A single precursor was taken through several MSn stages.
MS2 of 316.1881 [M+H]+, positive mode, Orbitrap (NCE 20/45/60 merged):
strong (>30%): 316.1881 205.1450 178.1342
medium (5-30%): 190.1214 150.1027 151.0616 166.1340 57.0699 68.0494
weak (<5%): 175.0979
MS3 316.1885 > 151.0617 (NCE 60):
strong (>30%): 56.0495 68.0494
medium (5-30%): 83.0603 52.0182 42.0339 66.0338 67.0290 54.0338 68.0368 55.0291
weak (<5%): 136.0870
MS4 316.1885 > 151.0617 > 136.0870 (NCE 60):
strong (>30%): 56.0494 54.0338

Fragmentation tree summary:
C15H22N7O+ -(C9H15N3)-> C6H7N4O+
{"formula": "C15H21N7O", "smiles": "CN(Cc1nnc2n1CCNC2=O)c1ccnc(C(C)(C)C)n1"}
